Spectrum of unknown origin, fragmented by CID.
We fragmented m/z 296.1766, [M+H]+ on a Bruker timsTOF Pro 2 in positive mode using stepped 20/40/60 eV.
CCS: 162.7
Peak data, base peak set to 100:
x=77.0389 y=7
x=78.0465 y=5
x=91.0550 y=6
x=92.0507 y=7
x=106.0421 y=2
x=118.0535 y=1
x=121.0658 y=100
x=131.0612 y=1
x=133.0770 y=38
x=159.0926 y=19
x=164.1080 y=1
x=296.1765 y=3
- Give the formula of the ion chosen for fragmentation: C18H22N3O+
- Looking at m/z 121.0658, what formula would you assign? C8H9O+
- Neutral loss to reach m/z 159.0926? C8H11NO
- Formula: C18H21N3O
- Ring/double-bond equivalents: 10
- Resolved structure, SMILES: COc1ccc(CNC(C)c2nc3ccccc3n2C)cc1
- Which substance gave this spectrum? [(4-methoxyphenyl)methyl][1-(1-methyl-1H-1,3-benzodiazol-2-yl)ethyl]amine
